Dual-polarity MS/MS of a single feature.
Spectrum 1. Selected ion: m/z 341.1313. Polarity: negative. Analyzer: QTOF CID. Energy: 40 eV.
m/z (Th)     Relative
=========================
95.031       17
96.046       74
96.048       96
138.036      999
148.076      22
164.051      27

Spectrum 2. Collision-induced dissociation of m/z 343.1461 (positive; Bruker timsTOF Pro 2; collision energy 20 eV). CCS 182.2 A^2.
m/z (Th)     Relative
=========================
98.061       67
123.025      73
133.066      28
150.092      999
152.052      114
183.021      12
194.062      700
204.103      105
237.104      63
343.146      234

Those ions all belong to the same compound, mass 342.1386 from 341.1313 as [M-H]-, 342.1388 from 343.1461 as [M+H]+.
Formula: C19H19FN2O3
Fragments: from the [M+H]+ precursor, 237.104 C12H14FN2O2+; 194.062 C10H9FNO2+; 152.052 C8H7FNO+; 123.025 C7H4FO+; 98.061 C5H8NO+
Smiles: C1COc2ccccc2CN1C(=O)CCNC(=O)c1cccc(F)c1
